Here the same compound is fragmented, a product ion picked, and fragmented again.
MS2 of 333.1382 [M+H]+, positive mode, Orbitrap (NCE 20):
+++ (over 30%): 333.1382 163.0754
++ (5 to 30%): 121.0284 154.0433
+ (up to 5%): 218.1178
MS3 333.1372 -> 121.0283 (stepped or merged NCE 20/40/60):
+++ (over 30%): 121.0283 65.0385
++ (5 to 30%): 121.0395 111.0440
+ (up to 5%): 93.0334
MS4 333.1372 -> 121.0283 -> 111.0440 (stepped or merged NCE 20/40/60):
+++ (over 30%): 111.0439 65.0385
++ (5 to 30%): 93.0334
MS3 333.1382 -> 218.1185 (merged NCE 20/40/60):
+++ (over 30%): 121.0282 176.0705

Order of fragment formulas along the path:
C16H21N4O2S+ -(C9H16N4S)-> C7H5O2+
C16H21N4O2S+ -(C3H5N3S)-> C13H16NO2+
{"formula": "C16H20N4O2S", "smiles": "n1nc(C)sc1N1CC(NC(=O)c2ccc(OC(C)C)cc2)C1"}
